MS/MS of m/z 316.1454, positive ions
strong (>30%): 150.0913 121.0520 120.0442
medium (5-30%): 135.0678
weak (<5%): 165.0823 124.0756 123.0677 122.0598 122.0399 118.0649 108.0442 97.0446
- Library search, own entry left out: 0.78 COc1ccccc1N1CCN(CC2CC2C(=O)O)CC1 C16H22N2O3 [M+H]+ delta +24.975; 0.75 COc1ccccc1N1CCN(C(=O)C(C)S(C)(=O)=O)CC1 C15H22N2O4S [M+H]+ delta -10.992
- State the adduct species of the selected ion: [M+H]+
- Formulas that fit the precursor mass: C17H18FN3O2 (-0.6 ppm), C9H22FN5O4S (+1.5 ppm), C20H17N3O (+3.1 ppm), C12H21F4N3S (-3.5 ppm); 19 CHNOPSFCl formulas within 5 ppm
- What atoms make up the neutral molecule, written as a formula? C17H18FN3O2
- Top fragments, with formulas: 165.0823 C9H10FN2+, 150.0913 C9H12NO+, 135.0678 C8H9NO+, 121.0520 C7H7NO+, 120.0442 C7H6NO+
- Precursor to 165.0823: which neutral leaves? C8H9NO2
- Report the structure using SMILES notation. COc1ccccc1NC(C)C(=O)NN=Cc1ccc(F)cc1
- MS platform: Orbitrap ID-X
- CE: 60% (normalized)
